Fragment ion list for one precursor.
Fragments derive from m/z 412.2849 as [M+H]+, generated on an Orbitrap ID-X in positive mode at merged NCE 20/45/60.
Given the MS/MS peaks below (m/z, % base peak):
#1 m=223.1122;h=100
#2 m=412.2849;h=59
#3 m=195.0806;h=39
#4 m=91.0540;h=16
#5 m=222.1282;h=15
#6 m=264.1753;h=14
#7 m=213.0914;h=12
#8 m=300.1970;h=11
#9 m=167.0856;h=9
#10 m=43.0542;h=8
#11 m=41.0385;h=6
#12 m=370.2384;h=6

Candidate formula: C26H37NO3
Structure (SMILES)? C(CN(C(C)C)C(C)C)C(c1ccccc1)c1cc(CO)ccc1OC(=O)C(C)C
What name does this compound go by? Fesoterodine
